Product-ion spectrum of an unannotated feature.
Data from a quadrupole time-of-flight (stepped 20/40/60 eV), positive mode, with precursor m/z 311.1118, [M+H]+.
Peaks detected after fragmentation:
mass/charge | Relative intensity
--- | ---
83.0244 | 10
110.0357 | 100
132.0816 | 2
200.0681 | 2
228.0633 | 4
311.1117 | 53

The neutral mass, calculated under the [M+H]+ assumption, is 311.1118 - 1.0073 = 310.1045 Da.
Taking C14H13F3N4O from the 50 candidates at 10 ppm (+1.2 ppm error, RDBE 9).
Fragments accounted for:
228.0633 C11H9F3NO+, loss of C3H5N3
110.0357 C4H4N3O+, loss of C10H10F3N
Structural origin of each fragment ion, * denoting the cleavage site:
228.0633 *C(=O)N1CCC(C(F)(F)F)c2ccccc21
110.0357 *C(=O)c1ncn(C)n1
All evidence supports C14H13F3N4O with the connectivity Cn1cnc(C(=O)N2CCC(C(F)(F)F)c3ccccc32)n1.
Be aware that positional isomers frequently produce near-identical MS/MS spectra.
